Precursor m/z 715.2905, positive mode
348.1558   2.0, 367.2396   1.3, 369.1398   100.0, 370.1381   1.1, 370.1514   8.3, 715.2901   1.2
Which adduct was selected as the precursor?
[2M+Na]+
Neutral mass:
346.1504
Best-fit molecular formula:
C16H21F3N2O3
Which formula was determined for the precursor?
C32H42F6N4NaO6+
Instrument:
Bruker timsTOF Pro 2
CE:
20 eV
CCS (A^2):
259.8
